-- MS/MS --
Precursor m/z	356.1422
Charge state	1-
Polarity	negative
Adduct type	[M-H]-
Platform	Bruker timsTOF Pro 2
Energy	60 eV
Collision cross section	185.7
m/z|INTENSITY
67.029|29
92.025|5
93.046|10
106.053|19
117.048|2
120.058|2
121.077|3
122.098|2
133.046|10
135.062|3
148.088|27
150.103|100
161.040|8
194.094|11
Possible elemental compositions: C13H26Cl2FN5O (-1.0 ppm), C19H20FN3O3 (+1.7 ppm), C14H23N5O4S (+6.7 ppm), C15H16FN9O (+9.2 ppm), C18H28ClNO2S (-9.7 ppm); 69 CHNOPSFCl formulas within 10 ppm
Neutral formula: C19H20FN3O3
Precursor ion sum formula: C19H19FN3O3-
Molecular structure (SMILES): O=C(O)c1cn[nH]c1C1CCCCN1C(=O)CC=Cc1ccc(F)cc1
Identity: 5-{1-[4-(4-fluorophenyl)but-3-enoyl]piperidin-2-yl}-1H-pyrazole-4-carboxylic acid
